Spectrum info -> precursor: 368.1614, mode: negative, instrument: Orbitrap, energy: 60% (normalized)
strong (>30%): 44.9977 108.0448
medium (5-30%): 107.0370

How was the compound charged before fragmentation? [M+HCOO]-. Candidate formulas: C19H21N3O2 (-0.6 ppm), C12H21N9S (-2.7 ppm), C14H24F3N3S (-3.4 ppm); 14 CHNOPSFCl formulas within 5 ppm. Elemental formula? C19H21N3O2. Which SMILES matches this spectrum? CCOc1ccccc1NC(=O)Nc1cn(CC)c2ccccc12.
